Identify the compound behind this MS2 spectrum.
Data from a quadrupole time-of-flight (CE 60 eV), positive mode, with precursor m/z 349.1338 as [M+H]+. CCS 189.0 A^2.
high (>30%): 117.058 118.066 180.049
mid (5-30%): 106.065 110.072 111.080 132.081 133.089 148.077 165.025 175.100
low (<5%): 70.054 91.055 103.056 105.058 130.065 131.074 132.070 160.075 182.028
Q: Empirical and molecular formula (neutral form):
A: C16H20N4O3S
Q: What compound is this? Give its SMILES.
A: CC(=O)N1c2ccc(S(=O)(=O)Nc3c(C)n[nH]c3C)cc2CC1C
Q: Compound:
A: 1-acetyl-N-(3,5-dimethyl-1H-pyrazol-4-yl)-2-methyl-2,3-dihydro-1H-indole-5-sulfonamide
